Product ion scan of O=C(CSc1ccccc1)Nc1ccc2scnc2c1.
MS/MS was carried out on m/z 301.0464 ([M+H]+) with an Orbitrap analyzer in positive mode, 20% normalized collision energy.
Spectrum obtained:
123.0262 99 C7H7S+
151.0323 471 C7H7N2S+
191.0275 44 C9H7N2OS+
301.0463 999 C15H13N2OS2+
